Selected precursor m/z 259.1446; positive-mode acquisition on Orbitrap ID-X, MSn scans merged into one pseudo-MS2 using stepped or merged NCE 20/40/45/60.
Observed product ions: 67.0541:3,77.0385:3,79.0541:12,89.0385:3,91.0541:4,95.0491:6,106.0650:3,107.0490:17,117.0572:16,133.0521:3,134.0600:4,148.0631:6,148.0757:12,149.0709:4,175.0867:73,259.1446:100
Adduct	[M+H]+
Formula	C15H18N2O2
Name	8-(7-methyl-1,3-benzoxazol-2-yl)-5-oxa-8-azaspiro[2.6]nonane
Smiles	c1ccc2nc(N3CCOCC4(CC4)C3)oc2c1C
